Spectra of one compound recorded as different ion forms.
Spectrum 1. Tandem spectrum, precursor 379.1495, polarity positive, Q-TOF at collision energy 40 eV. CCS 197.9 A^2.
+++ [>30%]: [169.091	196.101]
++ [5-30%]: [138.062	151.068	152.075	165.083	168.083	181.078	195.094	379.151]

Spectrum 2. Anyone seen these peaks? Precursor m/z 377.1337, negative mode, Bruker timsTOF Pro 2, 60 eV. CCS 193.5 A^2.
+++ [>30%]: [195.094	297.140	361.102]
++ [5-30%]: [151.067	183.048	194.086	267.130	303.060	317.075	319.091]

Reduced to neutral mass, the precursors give 378.1422 from 379.1495 as [M+H]+; 378.1410 from 377.1337 as [M-H]-.
FORMULA: C19H23FN2O3S
FRAGMENTS: from the [M-H]- precursor, 361.102 C18H18FN2O3S-, 195.094 C10H12FN2O-, 183.048 C9H11O2S-, 151.067 C8H8FN2-
SMILES: CC(C)c1ccc(S(=O)(=O)Nc2cc(F)cc(N3CCOCC3)c2)cc1
